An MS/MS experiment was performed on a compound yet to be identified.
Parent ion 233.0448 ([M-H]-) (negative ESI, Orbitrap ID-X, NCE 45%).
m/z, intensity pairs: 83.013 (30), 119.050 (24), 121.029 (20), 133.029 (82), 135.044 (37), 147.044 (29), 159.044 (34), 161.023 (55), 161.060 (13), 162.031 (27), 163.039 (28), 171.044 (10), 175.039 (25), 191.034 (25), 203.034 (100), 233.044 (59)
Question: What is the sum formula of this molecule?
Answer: C12H10O5
Question: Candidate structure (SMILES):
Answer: OCc1cc(O)cc2oc(=O)c(C(C)=O)cc12
Question: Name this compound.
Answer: Armillarisin A
